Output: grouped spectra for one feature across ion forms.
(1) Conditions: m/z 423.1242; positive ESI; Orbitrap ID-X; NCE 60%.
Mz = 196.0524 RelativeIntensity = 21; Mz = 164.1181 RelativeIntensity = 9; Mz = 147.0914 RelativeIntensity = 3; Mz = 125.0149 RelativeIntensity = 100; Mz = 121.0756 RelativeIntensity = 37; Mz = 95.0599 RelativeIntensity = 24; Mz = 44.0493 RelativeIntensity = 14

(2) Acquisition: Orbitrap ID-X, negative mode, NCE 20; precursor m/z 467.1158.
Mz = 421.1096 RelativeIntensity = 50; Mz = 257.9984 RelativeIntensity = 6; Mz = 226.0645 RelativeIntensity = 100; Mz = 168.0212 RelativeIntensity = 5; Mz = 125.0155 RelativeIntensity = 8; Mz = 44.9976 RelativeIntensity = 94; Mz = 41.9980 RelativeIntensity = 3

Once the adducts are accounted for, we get 422.1169 from 423.1242 as [M+H]+; 422.1176 from 467.1158 as [M+HCOO]-.
Molecular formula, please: C19H23ClN4O3S. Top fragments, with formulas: from the [M+H]+ precursor, 196.0524 C10H11ClNO+; 125.0149 C7H6Cl+; 121.0756 C7H9N2+; 95.0599 C5H7N2+; 44.0493 C2H6N+. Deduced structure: O=C(Cc1ccccc1Cl)NCCS(=O)(=O)N1CCN(c2ccccn2)CC1.
